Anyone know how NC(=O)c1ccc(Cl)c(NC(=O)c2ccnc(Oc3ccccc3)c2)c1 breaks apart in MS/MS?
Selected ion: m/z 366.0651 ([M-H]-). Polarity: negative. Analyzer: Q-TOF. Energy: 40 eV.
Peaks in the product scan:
MAJOR, above 30% of base peak: m/z 93.035 [C6H5O-]
MODERATE, 5-30%: m/z 194.996 [C8H4ClN2O2-],142.065 [C10H8N-],366.062 [C19H13ClN3O3-]
MINOR, below 5%: m/z 115.029 [C7H3N2-],218.033
